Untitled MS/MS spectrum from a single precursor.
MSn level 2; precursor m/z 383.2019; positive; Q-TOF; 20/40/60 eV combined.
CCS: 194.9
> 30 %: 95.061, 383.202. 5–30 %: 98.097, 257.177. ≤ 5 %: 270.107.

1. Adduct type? [M+H]+
2. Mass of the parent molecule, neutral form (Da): 382.1940
3. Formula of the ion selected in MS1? C20H27N6S+
4. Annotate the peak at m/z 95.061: C5H7N2+
5. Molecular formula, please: C20H26N6S
6. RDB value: 11
7. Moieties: tertiary amine; thioether; benzene ring; piperidine; imidazole
8. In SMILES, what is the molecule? Cn1ccnc1CSc1nnc(CN2CCCCC2)n1Cc1ccccc1
